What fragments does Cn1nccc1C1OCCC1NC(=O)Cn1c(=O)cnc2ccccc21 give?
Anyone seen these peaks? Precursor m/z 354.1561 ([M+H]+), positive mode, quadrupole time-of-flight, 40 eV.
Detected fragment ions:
104.050,2.0% 131.061,100.0% 159.056,42.6% 168.114,4.3% 187.051,13.9%
Ion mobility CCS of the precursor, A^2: 182.1
